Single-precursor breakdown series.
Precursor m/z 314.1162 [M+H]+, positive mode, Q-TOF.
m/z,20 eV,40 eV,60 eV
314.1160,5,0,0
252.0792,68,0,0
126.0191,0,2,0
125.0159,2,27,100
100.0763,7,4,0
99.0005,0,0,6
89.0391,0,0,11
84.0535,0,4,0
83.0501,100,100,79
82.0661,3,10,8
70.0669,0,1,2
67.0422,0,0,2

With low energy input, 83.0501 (C5H7O+) is the prominent product ion; with high energy input, 125.0159 (C7H6Cl+) is.
{"formula": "C15H20ClNO4", "smiles": "O=C(Cc1ccc(Cl)cc1)NCC1(OCCO)CCOC1"}
